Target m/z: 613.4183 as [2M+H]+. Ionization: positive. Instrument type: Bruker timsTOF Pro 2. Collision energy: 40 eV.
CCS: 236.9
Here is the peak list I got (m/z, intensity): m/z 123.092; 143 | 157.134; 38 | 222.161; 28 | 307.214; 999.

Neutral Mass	306.2056
Precursor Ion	C32H53N8O4+
Fragments	307.214 C16H27N4O2+, 157.134 C8H17N2O+, 123.092 C7H11N2+
Formula	C16H26N4O2
Rdbe	6
Groups	amide, lactam, piperazine, pyrazole
Smiles	C1CN(CC)C(=O)C(CC)N1C(=O)C(C)c1c(C)n[nH]c1C
Name	4-[2-(3,5-dimethyl-1H-pyrazol-4-yl)propanoyl]-1,3-diethylpiperazin-2-one
